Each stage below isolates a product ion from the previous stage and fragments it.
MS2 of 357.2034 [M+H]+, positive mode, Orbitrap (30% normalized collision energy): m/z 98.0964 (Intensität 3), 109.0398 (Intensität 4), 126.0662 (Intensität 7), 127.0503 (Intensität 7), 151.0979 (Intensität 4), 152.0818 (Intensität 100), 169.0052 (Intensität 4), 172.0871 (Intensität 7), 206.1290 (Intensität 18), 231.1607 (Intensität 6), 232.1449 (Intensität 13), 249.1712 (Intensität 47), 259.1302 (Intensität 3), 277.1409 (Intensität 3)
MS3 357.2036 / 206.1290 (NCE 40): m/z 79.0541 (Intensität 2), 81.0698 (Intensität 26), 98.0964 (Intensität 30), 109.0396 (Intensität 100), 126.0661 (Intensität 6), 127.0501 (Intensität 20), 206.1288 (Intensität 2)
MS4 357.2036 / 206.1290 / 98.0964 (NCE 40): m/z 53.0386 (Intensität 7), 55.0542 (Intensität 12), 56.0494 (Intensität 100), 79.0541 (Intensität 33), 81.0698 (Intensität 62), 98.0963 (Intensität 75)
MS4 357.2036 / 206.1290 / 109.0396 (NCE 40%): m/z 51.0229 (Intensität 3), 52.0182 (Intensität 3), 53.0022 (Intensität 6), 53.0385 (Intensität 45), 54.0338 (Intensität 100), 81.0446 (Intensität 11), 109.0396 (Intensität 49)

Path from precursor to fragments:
C18H25N6O2+, minus C7H9N3O gives C11H16N3O+, minus C5H4N2O gives C6H12N+
C18H25N6O2+, minus C7H9N3O gives C11H16N3O+, minus C6H11N gives C5H5N2O+
FORMULA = C18H24N6O2
SMILES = Cc1cn[nH]c1C(=O)N1CCN(C(=O)c2[nH]ncc2C)C2CCCCC21
NAME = (4aR,8aR)-1,4-bis(4-methyl-1H-pyrazole-3-carbonyl)-decahydroquinoxaline
